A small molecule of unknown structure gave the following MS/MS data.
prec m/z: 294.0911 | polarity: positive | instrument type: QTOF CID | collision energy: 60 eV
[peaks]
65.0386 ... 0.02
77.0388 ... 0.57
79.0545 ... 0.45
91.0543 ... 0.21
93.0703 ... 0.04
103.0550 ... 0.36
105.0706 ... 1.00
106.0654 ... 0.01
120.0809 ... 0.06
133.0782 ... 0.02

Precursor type [M+H]+; M(neutral) = 294.0911 - 1.0073 = 293.0838 Da.
Mass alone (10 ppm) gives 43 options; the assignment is C13H15N3O3S, error +1.4 ppm, RDBE 8.
Explained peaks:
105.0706 C8H9+, loss of C5H7N3O3S
103.0550 C8H7+, loss of C5H9N3O3S
93.0703 C7H9+, loss of C6H7N3O3S
91.0543 C7H7+, loss of C6H9N3O3S; benzyl/tropylium
79.0545 C6H7+, loss of C7H9N3O3S
77.0388 C6H5+, loss of C7H11N3O3S; phenyl
Possible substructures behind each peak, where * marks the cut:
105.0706 *Cc1cccc(C)c1
103.0550 *Cc1cccc(C)c1
93.0703 *c1cccc(C)c1
91.0543 *c1cccc(C)c1
Taken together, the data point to o1nc(NS(=O)(=O)Cc2cccc(C)c2)nc1C1CC1 (C13H15N3O3S).
